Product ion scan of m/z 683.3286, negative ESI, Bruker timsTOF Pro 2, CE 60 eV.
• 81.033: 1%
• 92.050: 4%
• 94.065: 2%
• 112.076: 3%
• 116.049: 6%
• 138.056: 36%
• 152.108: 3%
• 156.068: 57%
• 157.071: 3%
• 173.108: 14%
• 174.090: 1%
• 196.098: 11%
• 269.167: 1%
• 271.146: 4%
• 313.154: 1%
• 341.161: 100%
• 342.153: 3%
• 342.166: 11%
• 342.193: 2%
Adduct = [2M-H]-
Neutral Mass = 342.1692
Formula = C18H22N4O3
Groups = carboxylic acid; amide; benzene ring
Smiles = C(=O)(O)C1CCC(C(=O)NC(C)(C)c2cn(-c3ccccc3)nn2)C1
Name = rac-(1R,3S)-3-{[2-(1-phenyl-1H-1,2,3-triazol-4-yl)propan-2-yl]carbamoyl}cyclopentane-1-carboxylic acid
